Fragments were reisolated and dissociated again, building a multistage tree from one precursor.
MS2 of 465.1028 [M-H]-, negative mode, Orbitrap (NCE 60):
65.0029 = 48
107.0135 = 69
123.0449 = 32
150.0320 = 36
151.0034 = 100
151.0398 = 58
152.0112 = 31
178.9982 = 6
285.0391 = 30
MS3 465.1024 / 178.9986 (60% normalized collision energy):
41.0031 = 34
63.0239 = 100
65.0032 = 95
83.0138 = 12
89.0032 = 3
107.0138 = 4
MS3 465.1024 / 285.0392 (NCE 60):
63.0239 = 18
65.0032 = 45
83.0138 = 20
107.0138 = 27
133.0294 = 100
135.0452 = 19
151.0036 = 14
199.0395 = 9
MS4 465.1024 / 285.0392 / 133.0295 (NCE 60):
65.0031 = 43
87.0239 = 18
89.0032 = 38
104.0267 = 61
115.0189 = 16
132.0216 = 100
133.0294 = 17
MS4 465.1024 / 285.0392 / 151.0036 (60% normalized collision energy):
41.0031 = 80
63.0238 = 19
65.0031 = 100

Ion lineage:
C21H21O12-, minus C13H18O7 gives C8H3O5-
C21H21O12-, minus C6H12O6 gives C15H9O6-, minus C7H4O4 gives C8H5O2-
C21H21O12-, minus C6H12O6 gives C15H9O6-, minus C8H6O2 gives C7H3O4-
Give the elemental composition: C21H22O12. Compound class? Flavonoids / Flavonoid glycosides. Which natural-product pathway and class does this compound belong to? Shikimates and Phenylpropanoids > Flavonoids > Dihydroflavonols. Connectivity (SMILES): O=C1c2c(O)cc(O)cc2OC(c2ccc(O)c(O)c2)C1OC1OC(CO)C(O)C(O)C1O. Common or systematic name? Taxifolin-3-glucoside. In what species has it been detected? Tamarix senegalensis, Tamarix nilotica, Hibiscus mutabilis and 4 more.
